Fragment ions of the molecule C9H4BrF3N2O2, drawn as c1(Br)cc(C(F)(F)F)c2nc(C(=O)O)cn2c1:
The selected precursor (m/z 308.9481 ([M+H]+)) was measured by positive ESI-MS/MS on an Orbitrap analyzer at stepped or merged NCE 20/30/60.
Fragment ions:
308.9479 100% = C9H5BrF3N2O2+,
235.9314 27%,
280.9532 15% = C8H5BrF3N2O+,
170.9554 7%,
184.0239 5% = C8H3F3N2+,
262.9423 4% = C8H3BrF3N2+,
152.9447 3%,
157.0130 3%,
290.9384 2% = C9H3BrF3N2O+,
212.9454 2%,
260.9467 2% = C8H4BrF2N2O+
